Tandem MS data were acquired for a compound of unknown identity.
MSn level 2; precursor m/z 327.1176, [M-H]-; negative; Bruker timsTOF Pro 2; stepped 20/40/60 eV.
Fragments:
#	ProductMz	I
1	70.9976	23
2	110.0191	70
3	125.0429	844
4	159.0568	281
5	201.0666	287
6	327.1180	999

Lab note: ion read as [M-H]-, so M = 327.1176 + 1.0073 = 328.1249 Da.
Accurate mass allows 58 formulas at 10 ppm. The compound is C18H20N2O2S (+1.0 ppm, 10 rings plus double bonds).
Explaining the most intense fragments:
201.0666 C11H9N2O2-, loss of C7H10S
159.0568 C9H7N2O-, loss of C9H12OS
125.0429 C7H9S-, loss of C11H10N2O2
110.0191 C6H6S-, loss of C12H13N2O2
Explained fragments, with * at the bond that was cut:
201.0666 *C(=O)Nc1ccc2c(c1)CCN2C(C)=O
125.0429 *c1cc(C)c(CC)s1
The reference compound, CCc1sc(C(=O)Nc2ccc3c(c2)CCN3C(C)=O)cc1C, has the formula C18H20N2O2S.
